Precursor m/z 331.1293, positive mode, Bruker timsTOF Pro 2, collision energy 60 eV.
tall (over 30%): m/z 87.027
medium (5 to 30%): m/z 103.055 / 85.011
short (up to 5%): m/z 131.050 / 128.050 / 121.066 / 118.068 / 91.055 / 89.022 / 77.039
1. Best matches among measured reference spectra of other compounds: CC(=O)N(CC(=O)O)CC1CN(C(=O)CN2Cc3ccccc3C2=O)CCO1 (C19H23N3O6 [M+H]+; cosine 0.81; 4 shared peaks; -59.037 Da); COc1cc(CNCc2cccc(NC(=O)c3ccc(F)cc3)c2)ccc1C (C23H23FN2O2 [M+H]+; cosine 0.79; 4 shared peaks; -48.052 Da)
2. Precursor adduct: [M+H]+
3. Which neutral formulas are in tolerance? C15H20F2N2O2S (+2.0 ppm), C16H23ClO5 (-4.2 ppm), C10H23FN4O3S2 (+7.5 ppm); 62 CHNOPSFCl formulas within 10 ppm
4. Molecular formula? C15H20F2N2O2S
5. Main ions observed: 128.050 C9H6N+, 87.027 C4H7S+, 85.011 C4H5S+
6. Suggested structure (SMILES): CN(C(=O)NCCc1ccccc1OC(F)F)C1CCSC1
